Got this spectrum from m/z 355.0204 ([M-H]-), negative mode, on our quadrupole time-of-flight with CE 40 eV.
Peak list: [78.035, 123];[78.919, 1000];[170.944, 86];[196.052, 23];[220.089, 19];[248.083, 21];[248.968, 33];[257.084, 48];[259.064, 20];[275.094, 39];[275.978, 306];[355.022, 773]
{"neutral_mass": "356.0273", "precursor_ion": "C16H12BrN4O-", "fragments": "275.978 C11H7BrN3O-, 275.094 C16H11N4O-, 257.084 C16H9N4-, 78.919 Br-, 78.035 C5H4N-", "neutral_losses": "BrH (hydrogen bromide) to 275.094", "formula": "C16H13BrN4O", "smiles": "Cc1cc(NC(=O)c2cccnc2)n(-c2cccc(Br)c2)n1", "name": "N-[1-(3-bromophenyl)-3-methyl-1H-pyrazol-5-yl]pyridine-3-carboxamide"}
